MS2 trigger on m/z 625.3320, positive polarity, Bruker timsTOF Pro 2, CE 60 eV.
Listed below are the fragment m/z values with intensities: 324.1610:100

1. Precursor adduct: [2M+Na]+
2. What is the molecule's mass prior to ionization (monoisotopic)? 301.1712
3. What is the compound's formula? C15H27NO3S
4. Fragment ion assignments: 324.1610 C15H27NNaO3S+
